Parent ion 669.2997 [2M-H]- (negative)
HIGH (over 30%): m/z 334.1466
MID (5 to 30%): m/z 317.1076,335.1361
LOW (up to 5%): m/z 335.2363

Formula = C18H22FNO4
Instrument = Bruker timsTOF Pro 2
Collision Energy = 20 eV
Ccs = 247.8
